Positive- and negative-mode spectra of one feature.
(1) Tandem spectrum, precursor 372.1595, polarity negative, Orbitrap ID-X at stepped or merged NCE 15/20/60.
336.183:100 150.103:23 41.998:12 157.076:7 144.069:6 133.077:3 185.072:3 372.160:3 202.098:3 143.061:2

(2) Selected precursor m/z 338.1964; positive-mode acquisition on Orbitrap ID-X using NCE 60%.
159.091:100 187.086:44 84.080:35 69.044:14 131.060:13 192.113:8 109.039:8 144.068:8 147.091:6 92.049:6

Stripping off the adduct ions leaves 337.1901 from 372.1595 as [M+Cl]-, 337.1891 from 338.1964 as [M+H]+.
- Suggest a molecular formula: C19H23N5O
- Which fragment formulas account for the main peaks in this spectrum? from the [M+Cl]- precursor, 336.183 C19H22N5O-; 157.076 C10H9N2-; 150.103 C8H12N3-; 144.069 C9H8N2-; 41.998 CNO-
- What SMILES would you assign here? CCc1nc2ccccc2n1CC(=O)N1CCCCC1c1ncc[nH]1
